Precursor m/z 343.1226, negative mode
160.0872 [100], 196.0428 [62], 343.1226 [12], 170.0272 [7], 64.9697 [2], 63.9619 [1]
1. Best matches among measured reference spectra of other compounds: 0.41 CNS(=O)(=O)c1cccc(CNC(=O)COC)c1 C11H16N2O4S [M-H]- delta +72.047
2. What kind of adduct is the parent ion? [M-H]-
3. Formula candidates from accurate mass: C12H20F4N4OS (+1.4 ppm), C17H20N4O2S (-2.4 ppm), C16H25Cl2F3 (+3.9 ppm), C10H20N10S2 (-4.4 ppm); 35 CHNOPSFCl formulas within 5 ppm
4. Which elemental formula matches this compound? C17H20N4O2S
5. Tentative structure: Cc1cccc(S(=O)(=O)NCCCc2cnc3cc(C)nn3c2)c1
6. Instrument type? Orbitrap ID-X
7. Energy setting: NCE 30%
